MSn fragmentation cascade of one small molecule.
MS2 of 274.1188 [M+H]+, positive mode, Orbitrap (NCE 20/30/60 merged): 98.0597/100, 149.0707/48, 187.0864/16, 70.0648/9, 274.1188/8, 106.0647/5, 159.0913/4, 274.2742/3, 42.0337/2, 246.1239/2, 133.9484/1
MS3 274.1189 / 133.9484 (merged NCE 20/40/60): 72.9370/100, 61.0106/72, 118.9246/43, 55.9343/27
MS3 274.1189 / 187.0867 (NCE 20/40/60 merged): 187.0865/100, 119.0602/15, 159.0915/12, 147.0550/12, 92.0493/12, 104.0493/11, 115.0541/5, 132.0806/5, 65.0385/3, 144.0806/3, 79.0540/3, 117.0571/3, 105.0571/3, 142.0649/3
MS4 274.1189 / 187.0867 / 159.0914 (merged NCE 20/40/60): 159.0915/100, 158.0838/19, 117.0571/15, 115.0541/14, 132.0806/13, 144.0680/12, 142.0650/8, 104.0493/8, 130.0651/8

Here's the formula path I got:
C14H16N3O3+, minus C3H5NO2 gives C11H11N2O+, minus CO gives C10H11N2+
What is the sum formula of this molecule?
C14H15N3O3
SMILES:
CN1C(=O)CCC(N2Cc3c(N)cccc3C2=O)C1=O
